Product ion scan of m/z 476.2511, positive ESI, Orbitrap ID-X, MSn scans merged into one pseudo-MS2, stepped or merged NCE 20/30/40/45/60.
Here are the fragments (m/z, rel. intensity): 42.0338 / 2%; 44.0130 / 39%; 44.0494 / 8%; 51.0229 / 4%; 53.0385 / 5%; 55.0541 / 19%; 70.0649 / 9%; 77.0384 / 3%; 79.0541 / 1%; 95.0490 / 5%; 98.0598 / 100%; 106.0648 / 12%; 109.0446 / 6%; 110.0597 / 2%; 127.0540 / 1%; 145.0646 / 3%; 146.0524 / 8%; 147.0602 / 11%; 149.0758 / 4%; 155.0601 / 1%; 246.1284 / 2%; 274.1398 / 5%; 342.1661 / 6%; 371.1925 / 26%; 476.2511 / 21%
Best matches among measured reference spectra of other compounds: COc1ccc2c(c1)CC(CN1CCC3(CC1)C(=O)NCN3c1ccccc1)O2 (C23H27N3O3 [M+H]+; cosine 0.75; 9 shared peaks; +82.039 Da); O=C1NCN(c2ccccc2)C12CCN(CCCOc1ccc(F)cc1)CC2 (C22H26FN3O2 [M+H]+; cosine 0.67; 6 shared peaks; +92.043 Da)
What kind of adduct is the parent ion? [M+H]+
Molecular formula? C29H31F2N3O
MS2 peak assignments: 371.1925 C22H25F2N2O+; 147.0602 C10H8F+; 106.0648 C7H8N+; 98.0598 C5H8NO+; 70.0649 C4H8N+; 55.0541 C4H7+; 44.0494 C2H6N+; 44.0130 CH2NO+
Which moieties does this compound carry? lactam, tertiary amine, aniline nitrogen, benzene ring, piperidine, aryl fluoride
Give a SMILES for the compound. O=C1NCN(c2ccccc2)C12CCN(CCCC(c1ccc(F)cc1)c1ccc(F)cc1)CC2
Proper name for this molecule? Fluspirilene
